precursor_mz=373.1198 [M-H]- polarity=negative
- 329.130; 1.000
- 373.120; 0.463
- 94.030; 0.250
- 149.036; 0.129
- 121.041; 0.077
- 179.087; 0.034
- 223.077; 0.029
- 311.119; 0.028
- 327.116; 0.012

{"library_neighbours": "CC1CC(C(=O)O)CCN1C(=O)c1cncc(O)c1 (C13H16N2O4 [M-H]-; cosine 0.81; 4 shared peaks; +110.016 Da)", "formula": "C22H18N2O4", "fragments": "329.130 C21H17N2O2-, 179.087 C14H11-, 149.036 C7H5N2O2-, 121.041 C6H5N2O-, 94.030 C5H4NO-", "smiles": "O=C(NCc1cccc(=O)[nH]1)c1ccc2c(c1)CC(c1ccccc1)OC2=O", "name": "1-oxo-N-[(6-oxo-1,6-dihydropyridin-2-yl)methyl]-3-phenyl-3,4-dihydro-1H-2-benzopyran-6-carboxamide", "instrument": "Bruker timsTOF Pro 2", "collision_energy": "20/40/60 eV combined", "ccs": "195.9"}
